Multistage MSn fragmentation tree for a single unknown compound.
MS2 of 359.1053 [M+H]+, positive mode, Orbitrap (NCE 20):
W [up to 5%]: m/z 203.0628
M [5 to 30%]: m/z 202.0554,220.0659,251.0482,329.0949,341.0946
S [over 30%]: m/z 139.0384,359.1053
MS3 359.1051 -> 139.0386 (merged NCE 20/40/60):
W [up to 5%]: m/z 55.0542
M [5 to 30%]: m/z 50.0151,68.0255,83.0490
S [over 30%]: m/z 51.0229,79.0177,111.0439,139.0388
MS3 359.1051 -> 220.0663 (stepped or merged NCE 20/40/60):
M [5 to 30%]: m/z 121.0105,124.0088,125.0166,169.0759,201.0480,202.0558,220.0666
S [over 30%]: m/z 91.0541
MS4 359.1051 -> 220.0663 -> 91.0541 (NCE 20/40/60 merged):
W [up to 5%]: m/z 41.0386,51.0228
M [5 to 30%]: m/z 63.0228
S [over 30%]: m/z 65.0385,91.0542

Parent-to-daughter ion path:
C18H19N2O4S+ -(C11H12N2OS)-> C7H7O3+
C18H19N2O4S+ -(C7H7O3)-> C11H12N2OS+ -(C4H5N2OS)-> C7H7+
FORMULA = C18H18N2O4S
SMILES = COC(=O)c1ccc(CSc2ncc(CO)n2Cc2ccccc2)o1
